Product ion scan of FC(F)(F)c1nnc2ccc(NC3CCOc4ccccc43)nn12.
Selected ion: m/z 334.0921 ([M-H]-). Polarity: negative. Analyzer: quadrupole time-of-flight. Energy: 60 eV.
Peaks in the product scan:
-----
#1 [88.001:26]
#2 [89.015:17]
#3 [90.035:3] (C6H4N-)
#4 [93.035:11] (C6H5O-)
#5 [108.006:11]
#6 [112.000:7]
#7 [118.029:31] (C7H4NO-)
#8 [119.004:6]
#9 [132.007:9]
#10 [139.011:4]
#11 [159.017:50]
#12 [160.014:11]
#13 [169.040:8]
#14 [187.024:100] (C6H2F3N4-)
#15 [276.047:3]
#16 [304.046:7] (C13H5F3N5O-)
-----
Ion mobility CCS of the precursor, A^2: 170.3
